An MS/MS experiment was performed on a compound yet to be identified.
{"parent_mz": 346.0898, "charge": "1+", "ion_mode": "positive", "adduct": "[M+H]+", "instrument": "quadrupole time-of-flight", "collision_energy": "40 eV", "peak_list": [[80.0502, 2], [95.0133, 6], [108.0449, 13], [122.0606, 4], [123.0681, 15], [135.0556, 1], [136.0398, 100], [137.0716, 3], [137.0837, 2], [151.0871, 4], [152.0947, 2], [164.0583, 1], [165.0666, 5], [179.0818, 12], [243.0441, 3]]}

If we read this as [M+H]+, the neutral should be 346.0898 - 1.0073 = 345.0825 Da.
Only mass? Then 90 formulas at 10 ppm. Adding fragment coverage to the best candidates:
C12H17FN5O2PS +0.2 ppm, 100%
C11H13F2N7O2S +1.7 ppm, 100%
C13H19N3O4S2 +2.4 ppm, 100%
C15H18Cl2FN3O +4.1 ppm, 100%
Tie-break: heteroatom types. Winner C13H19N3O4S2 (+2.4 ppm, RDBE 6); runner-up C11H13F2N7O2S needs more element kinds.
Proposed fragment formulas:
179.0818 C9H11N2O2+, loss of C4H9NO2S2
165.0666 C8H9N2O2+, loss of C5H11NO2S2
151.0871 C8H11N2O+, loss of C5H9NO3S2
137.0716 C7H9N2O+, loss of C6H11NO3S2
136.0398 C7H6NO2+, loss of C6H14N2O2S2
108.0449 C6H6NO+, loss of C7H14N2O3S2
Substructures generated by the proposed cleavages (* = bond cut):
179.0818 *CCNC(=O)c1ccc(OC)nc1
165.0666 *CNC(=O)c1ccc(OC)nc1
151.0871 *CCNC(=O)c1ccc(*)nc1
137.0716 *CNC(=O)c1ccc(*)nc1
The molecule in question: 6-methoxy-N-[2-(thiomorpholine-4-sulfonyl)ethyl]pyridine-3-carboxamide (C13H19N3O4S2), SMILES C(CS(=O)(=O)N1CCSCC1)NC(=O)c1ccc(OC)nc1.
